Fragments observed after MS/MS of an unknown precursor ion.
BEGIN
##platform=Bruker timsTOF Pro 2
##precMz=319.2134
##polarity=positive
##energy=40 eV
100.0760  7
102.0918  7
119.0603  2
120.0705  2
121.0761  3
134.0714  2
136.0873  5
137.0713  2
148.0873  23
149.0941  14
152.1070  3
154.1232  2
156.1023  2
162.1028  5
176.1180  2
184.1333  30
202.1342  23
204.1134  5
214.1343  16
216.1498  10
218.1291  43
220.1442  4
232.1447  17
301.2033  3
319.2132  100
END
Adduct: [M+H]+
Neutral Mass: 318.2056
Neutral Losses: C4H9NO (morpholine) to 232.1447
Formula: C17H26N4O2
Groups: alcohol, tertiary amine, aniline nitrogen, piperidine, morpholine, pyrimidine
Smiles: OC1(CN2CCOCC2)CCN(c2ccnc(C3CC3)n2)CC1
Name: 1-(2-cyclopropylpyrimidin-4-yl)-4-[(morpholin-4-yl)methyl]piperidin-4-ol
